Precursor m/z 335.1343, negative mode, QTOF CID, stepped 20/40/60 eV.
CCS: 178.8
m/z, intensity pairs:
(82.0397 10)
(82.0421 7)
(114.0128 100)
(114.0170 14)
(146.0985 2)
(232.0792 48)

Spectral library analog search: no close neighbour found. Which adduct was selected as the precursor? [M-H]-. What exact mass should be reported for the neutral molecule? 336.1420. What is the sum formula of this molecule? C16H21FN4OS. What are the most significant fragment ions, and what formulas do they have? 232.0792 C13H14NOS-; 114.0128 C3H4N3S-; 82.0397 C3H4N3-. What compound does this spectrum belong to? N-[2-(2-fluorophenyl)-2-methylpropyl]-2-[(4-methyl-4H-1,2,4-triazol-3-yl)sulfanyl]propanamide. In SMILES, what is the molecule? S(c1nncn1C)C(C)C(=O)NCC(C)(C)c1ccccc1F.
